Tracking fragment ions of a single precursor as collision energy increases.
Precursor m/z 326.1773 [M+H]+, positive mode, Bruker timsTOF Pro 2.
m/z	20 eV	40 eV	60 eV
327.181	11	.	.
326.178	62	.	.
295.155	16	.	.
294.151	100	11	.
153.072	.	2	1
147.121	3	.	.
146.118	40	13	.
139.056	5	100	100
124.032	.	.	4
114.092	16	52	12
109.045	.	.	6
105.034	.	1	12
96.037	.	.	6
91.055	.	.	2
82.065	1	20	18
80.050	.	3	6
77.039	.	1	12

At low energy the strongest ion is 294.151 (C16H21FNO3+), but at high energy 139.056 (C8H8FO+) outgrows it.
{"formula": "C17H24FNO4", "smiles": "COCC1CC(OC)CN1C(=O)CCc1ccc(OC)c(F)c1"}
